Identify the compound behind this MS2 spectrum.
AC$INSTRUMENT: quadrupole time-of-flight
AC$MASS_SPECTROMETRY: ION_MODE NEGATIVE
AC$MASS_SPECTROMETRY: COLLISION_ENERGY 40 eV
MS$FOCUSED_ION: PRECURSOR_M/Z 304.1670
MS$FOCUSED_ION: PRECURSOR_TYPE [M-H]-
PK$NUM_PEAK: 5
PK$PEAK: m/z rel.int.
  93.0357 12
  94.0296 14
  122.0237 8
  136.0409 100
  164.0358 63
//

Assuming [M-H]-, what neutral mass results? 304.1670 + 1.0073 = 305.1743 Da.
Exam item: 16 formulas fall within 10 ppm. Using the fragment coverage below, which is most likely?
C16H23N3O3 +1.1 ppm, 100%
C9H23N9OS -1.1 ppm, 100%
C11H24ClN7O +3.9 ppm, 100%
Parsimony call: C16H23N3O3 (+1.1 ppm, RDBE 7) beats C9H23N9OS, which covers the fragments equally but needs more heteroatom kinds.
Working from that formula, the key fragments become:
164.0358 C8H6NO3-, loss of C8H16N2
136.0409 C7H6NO2-, loss of C9H16N2O
122.0237 C6H4NO2-, loss of C10H18N2O
94.0296 C5H4NO-, loss of C11H18N2O2
93.0357 C6H5O-, loss of C10H17N3O2
Fragment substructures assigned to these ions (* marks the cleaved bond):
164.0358 *C(=O)Cn1c(C)cc(O)cc1=O
136.0409 *Cn1c(C)cc(O)cc1=O
122.0237 *n1c(C)cc(O)cc1=O
Output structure Cc1cc(O)cc(=O)n1CC(=O)N1CC2CN(C)CC2(C)C1, formula C16H23N3O3.
